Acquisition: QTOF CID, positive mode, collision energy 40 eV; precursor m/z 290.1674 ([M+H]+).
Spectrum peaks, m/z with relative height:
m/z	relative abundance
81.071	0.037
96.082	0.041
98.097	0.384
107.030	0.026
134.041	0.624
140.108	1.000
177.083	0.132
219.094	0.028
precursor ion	C16H21FN3O+
fragments	177.083 C10H10FN2+, 140.108 C8H14NO+, 134.041 C8H5FN+, 98.097 C6H12N+, 96.082 C6H10N+
formula	C16H20FN3O
smiles	CC(=O)N1CCN(Cc2ccc(F)cc2C#N)C(C)(C)C1
